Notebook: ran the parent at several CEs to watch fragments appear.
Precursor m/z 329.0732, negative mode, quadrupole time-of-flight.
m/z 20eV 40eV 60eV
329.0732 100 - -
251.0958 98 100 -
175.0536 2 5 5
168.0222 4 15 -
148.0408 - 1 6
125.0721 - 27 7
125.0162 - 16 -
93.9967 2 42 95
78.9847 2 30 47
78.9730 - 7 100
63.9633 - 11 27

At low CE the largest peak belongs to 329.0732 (C14H18ClN2O3S-); by high CE, 78.9730 (HNO2S-) is largest.
ADDUCT: [M-H]-
FORMULA: C14H19ClN2O3S
SMILES: Cc1ccc(C(=O)NCC2CCN(S(C)(=O)=O)C2)cc1Cl
